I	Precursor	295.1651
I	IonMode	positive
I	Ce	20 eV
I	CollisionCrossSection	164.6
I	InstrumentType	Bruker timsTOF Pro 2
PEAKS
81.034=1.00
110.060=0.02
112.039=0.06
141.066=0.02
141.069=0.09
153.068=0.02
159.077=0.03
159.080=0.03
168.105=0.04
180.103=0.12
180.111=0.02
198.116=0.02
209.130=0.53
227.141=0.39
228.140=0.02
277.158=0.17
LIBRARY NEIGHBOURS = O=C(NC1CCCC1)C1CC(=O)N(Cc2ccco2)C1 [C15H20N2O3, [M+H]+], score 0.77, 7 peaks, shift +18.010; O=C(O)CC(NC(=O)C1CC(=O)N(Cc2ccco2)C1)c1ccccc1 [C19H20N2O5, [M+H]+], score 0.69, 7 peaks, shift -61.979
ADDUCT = [M+H]+
FORMULA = C15H22N2O4
FRAGMENTS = 227.141 C11H19N2O3+; 209.130 C11H17N2O2+; 81.034 C5H5O+
RDBE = 6
SMILES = CCC(C)(O)CNC(=O)C1CC(=O)N(Cc2ccco2)C1
